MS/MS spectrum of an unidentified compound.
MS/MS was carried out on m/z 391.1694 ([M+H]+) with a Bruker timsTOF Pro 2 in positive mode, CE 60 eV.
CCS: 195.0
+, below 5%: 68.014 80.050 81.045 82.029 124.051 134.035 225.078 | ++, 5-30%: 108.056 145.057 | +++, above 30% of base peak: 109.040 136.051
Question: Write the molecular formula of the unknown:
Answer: C18H20F2N6O2
Question: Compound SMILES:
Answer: COc1ccccc1NC(=O)c1c(C)n[nH]c1NCc1cnn(CC(F)F)c1
